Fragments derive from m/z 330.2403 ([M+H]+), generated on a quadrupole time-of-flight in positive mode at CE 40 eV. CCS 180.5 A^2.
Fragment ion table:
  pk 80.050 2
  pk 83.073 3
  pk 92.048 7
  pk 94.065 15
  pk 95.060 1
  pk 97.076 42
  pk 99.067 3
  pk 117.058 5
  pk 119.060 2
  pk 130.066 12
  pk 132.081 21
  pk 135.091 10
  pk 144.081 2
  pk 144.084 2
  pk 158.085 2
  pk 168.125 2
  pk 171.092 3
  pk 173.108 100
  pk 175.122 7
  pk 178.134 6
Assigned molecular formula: C17H27N7. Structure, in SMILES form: c1ccc(C2C(CN(C)Cc3nnnn3CCC)CCN2C)cn1.
